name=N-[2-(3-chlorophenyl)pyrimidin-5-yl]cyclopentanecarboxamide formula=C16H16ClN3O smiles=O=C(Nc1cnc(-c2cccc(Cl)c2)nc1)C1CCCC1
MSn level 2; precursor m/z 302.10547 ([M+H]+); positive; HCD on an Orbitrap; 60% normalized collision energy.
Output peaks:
<mass_to_charge>41.03865 69.06983 143.06044 179.03728 202.10899 206.04816</mass_to_charge>
<intensity>2 21 3 27 3 100</intensity>
<ion>"C3H5+" "C5H9+" "" "" "" "C10H9ClN3+"</ion>
